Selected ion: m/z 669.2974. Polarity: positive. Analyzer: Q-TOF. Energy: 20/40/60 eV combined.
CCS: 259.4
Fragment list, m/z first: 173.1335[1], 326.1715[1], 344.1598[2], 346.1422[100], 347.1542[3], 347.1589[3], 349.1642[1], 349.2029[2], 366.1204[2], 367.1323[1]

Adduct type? [2M+Na]+
Give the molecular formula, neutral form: C17H22FNO4
Structure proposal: COc1ccc(F)cc1C(C)NC(=O)C1CCC(C(=O)O)CC1
